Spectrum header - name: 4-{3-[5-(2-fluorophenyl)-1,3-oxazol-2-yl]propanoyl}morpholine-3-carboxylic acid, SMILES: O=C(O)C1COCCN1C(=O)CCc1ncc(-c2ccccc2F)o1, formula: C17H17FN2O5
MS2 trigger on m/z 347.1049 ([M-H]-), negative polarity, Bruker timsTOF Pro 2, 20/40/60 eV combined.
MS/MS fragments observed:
234.057;100
162.036;30
303.114;25
170.061;23
347.104;21
130.051;12
131.038;12
142.030;11
Collision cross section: 180.0
